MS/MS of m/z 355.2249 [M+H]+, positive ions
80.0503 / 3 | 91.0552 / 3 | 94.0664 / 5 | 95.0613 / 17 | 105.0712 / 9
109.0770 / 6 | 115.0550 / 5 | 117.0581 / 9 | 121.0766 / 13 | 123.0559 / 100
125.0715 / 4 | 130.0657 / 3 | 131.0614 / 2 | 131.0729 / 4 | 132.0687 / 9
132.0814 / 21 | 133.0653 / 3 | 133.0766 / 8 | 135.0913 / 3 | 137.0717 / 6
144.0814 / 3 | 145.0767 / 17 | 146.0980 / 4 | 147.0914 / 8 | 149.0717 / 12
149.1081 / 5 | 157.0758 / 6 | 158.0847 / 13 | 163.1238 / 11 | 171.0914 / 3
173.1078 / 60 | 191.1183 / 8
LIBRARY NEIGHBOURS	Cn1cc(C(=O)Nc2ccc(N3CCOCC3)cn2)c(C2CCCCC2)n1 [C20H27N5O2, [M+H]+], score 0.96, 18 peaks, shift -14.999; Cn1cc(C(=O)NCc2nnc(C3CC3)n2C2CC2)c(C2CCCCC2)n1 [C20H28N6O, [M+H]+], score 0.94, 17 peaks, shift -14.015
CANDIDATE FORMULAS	C19H26N6O (+2.3 ppm), C18H30N2O5 (+6.1 ppm), C16H32F2N2O2S (+6.7 ppm), C13H31ClN6O3 (+8.5 ppm); 34 CHNOPSFCl formulas within 10 ppm
FORMULA	C19H26N6O
SMILES	Cn1cc(C(=O)N2CCCC2c2ccc(N)nn2)c(C2CCCCC2)n1
NAME	6-[1-(3-cyclohexyl-1-methyl-1H-pyrazole-4-carbonyl)pyrrolidin-2-yl]pyridazin-3-amine
INSTRUMENT	Bruker timsTOF Pro 2
COLLISION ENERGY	60 eV
CCS	192.5
